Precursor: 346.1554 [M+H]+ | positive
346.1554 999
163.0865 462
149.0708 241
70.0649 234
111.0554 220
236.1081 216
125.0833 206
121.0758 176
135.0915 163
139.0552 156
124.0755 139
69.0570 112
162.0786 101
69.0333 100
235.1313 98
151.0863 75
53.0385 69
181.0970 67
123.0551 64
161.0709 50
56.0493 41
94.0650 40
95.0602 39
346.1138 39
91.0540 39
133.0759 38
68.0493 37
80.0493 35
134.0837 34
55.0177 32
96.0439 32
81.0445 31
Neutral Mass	345.1489
Candidate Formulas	C13H29ClFN3S2 (+1.7 ppm), C18H20FN3O3 (-2.2 ppm), C13H29ClNO5P (+2.7 ppm); 32 CHNOPSFCl formulas within 5 ppm
Formula	C18H20FN3O3
Groups	amide; benzene ring; aryl fluoride
Smiles	Cc1ccc(=O)n(CC2CN(C(=O)C(C)Oc3ccccc3F)C2)n1
Instrument	Orbitrap ID-X, MSn scans merged into one pseudo-MS2
Collision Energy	NCE 20/30/40/60 merged
